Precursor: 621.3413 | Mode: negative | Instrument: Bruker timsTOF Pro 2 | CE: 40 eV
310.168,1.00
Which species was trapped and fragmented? [2M-H]-. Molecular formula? C17H21N5O.
